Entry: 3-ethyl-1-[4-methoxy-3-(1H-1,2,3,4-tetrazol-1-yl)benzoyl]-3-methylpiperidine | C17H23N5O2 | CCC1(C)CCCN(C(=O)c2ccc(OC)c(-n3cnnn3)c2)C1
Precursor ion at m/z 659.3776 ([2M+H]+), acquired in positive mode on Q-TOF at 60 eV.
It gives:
peak_list:
  84.0812: 2  # C5H10N+
  98.0970: 4  # C6H12N+
  147.0558: 3
  154.1233: 8  # C9H16NO+
  175.0507: 100
  302.1875: 35
